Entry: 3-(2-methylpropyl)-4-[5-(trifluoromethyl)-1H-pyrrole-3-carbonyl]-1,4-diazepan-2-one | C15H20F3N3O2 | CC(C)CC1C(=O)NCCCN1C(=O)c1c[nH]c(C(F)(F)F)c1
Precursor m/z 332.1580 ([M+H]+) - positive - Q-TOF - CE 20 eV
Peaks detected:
#Product m/z  RA (%)
100.113  5
143.155  24
162.017  14
171.150  36
219.074  72
304.163  100
332.159  22
CCS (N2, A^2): 175.4
